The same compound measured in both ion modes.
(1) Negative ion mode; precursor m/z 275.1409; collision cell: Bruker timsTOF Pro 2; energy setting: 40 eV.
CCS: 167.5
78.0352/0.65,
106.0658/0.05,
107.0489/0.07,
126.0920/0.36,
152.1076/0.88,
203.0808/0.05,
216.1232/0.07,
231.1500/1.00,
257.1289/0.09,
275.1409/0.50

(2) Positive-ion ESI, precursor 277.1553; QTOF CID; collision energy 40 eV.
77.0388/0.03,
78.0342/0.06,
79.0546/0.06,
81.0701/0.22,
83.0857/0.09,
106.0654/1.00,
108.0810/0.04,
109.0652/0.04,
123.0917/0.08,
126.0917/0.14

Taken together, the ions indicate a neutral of 276.1482 from 275.1409 as [M-H]-, 276.1480 from 277.1553 as [M+H]+.
Q: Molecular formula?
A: C15H20N2O3
Q: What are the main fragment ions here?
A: from the [M+H]+ precursor, 126.0917 C7H12NO+, 123.0917 C7H11N2+, 106.0654 C7H8N+, 83.0857 C6H11+, 81.0701 C6H9+
Q: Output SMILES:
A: c1ccncc1C(C)NC(=O)C1CCC(C(=O)O)CC1
